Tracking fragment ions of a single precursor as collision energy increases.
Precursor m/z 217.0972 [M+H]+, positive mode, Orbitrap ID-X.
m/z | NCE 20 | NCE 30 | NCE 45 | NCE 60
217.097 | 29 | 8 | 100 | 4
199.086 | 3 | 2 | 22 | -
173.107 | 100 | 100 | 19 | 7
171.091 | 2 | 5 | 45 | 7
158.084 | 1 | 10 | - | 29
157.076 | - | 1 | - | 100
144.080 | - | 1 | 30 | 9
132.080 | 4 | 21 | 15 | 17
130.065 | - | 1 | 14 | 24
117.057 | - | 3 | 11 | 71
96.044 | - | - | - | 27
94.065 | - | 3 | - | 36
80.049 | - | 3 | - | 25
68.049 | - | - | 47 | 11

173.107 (C11H13N2+) is most intense at low collision energy but is overtaken by 157.076 (C10H9N2+) at high collision energy.
Fragments: 199.086 C12H11N2O+; 173.107 C11H13N2+; 171.091 C11H11N2+; 158.084 C10H10N2+; 157.076 C10H9N2+; 96.044 C5H6NO+; 94.065 C6H8N+; 80.049 C5H6N+
Formula: C12H12N2O2
Smiles: Cc1cc(C(=O)O)c(C)n1-c1ccccn1
